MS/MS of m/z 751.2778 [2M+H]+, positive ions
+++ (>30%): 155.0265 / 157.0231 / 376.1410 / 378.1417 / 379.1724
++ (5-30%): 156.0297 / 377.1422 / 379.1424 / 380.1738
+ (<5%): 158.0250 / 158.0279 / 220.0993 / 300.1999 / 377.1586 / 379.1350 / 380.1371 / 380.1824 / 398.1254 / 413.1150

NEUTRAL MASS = 375.1350
FORMULA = C19H22ClN3O3
FRAGMENTS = 155.0265 C8H8ClO+
SMILES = COc1ccc(CN(C)CC(=O)Nc2ccc(NC(C)=O)cc2)cc1Cl
NAME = 2-{[(3-chloro-4-methoxyphenyl)methyl](methyl)amino}-N-(4-acetamidophenyl)acetamide
INSTRUMENT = Bruker timsTOF Pro 2
COLLISION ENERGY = stepped 20/40/60 eV
CCS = 264.7
